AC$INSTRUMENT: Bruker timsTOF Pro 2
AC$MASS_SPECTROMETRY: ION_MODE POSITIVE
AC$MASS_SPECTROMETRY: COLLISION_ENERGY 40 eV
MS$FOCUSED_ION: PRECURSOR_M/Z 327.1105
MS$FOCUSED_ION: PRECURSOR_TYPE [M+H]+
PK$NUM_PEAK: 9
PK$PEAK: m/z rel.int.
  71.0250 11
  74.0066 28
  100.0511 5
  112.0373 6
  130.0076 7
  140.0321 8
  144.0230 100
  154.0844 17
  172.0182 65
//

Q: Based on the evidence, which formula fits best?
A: C11H17F3N4O2S
Q: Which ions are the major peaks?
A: 172.0182 C5H6N3O2S+, 154.0844 C6H11F3N+, 144.0230 C4H6N3OS+
Q: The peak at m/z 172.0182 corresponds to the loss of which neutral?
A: C6H12F3N
Q: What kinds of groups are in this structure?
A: amide, thioether, trifluoromethyl
Q: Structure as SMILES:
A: CC(C)CN(CC(F)(F)F)C(=O)CSc1n[nH]c(=O)n1C
